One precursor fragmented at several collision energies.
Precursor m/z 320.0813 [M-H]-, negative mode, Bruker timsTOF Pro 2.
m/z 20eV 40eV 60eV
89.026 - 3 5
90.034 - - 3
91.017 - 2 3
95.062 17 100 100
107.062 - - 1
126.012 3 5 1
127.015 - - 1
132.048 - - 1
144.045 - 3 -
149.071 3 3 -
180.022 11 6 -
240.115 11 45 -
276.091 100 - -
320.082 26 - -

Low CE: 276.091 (C14H15ClN3O-) most intense. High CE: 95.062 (C5H7N2-) most intense.
1. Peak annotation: 276.091 C14H15ClN3O-, 240.115 C14H14N3O-, 180.022 C9H7ClNO-, 95.062 C5H7N2-
2. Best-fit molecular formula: C15H16ClN3O3
3. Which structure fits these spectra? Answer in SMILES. Cc1cc(C)n(CCC(=O)Nc2cc(Cl)cc(C(=O)O)c2)n1
